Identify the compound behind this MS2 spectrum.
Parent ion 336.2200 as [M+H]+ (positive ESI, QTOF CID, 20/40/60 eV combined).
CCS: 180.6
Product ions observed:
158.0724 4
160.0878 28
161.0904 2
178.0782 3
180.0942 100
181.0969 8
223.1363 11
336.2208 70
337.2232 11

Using [M+H]+, the arithmetic 336.2200 - 1.0073 gives 335.2127 Da for M.
Tolerance 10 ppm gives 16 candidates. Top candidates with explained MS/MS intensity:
C14H27F2N5O2 -1.7 ppm, 89%
C17H26FN5O +1.7 ppm, 92%
C16H31ClFN3O -3.7 ppm, 88%
C20H25N5 +5.2 ppm, 88%
Note: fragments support C17H26FN5O best. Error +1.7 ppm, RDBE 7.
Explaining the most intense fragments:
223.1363 C11H16FN4+, loss of C6H11NO
180.0942 C9H11FN3+, loss of C8H16N2O
Annotation: CN(CC(=O)N1CCCCC1)CC1CC(F)CN1c1ccncn1, C17H26FN5O
